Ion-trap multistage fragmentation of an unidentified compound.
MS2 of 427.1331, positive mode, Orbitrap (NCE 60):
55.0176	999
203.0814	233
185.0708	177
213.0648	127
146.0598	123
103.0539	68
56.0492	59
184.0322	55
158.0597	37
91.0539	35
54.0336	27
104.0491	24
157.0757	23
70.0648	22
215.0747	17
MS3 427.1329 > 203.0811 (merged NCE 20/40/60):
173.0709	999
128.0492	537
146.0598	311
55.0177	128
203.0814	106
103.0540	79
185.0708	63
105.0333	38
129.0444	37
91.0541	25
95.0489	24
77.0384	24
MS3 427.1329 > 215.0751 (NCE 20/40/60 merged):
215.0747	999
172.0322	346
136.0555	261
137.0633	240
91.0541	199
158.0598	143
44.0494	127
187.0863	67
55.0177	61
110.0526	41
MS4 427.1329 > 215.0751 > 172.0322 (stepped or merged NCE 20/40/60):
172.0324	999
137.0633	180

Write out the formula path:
C22H21ClFN4O2+ -(C12H8N2O2)-> C10H13ClFN2+ -(C2H5N)-> C8H8ClFN+
adduct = [M+H]+
formula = C22H20ClFN4O2
smiles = O=C(Cn1cnc(-c2ccccc2)cc1=O)N1CCN(c2ccc(F)c(Cl)c2)CC1
